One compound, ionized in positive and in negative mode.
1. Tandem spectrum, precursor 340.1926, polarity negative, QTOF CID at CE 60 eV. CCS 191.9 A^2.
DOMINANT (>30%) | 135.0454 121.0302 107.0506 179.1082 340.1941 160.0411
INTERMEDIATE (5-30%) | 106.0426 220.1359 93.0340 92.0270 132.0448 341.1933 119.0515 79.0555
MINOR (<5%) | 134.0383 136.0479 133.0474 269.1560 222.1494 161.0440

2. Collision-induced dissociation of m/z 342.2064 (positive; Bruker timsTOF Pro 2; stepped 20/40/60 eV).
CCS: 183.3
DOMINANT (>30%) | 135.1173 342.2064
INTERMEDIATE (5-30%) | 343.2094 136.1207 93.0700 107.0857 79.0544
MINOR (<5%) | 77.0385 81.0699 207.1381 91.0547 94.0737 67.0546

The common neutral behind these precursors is 341.1999 from 340.1926 as [M-H]-; 341.1991 from 342.2064 as [M+H]+.
- Formula: C21H27NO3
- Exercise: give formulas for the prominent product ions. from the [M-H]- precursor, 160.0411 C9H6NO2-; 135.0454 C8H7O2-; 121.0302 C7H5O2-; 107.0506 C7H7O-; 106.0426 C7H6O-
- Give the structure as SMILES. O=C(N1CCOC(c2cccc(O)c2)C1)C12CC3CC(CC(C3)C1)C2
